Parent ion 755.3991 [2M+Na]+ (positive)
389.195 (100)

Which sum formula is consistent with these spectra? C21H26N4O2
Main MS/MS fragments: 389.195 C21H26N4NaO2+
Instrument: Bruker timsTOF Pro 2
CE: 20/40/60 eV combined
Collision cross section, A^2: 285.3
